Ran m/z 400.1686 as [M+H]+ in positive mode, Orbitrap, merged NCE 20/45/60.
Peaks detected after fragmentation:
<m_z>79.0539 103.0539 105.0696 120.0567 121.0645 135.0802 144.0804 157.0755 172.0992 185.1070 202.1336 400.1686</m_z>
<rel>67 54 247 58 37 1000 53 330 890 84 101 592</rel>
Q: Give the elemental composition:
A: C21H25N3O3S
Q: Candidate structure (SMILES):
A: COc1ccc(CCS(=O)(=O)NCCc2ccc(-c3ccnn3C)cc2)cc1
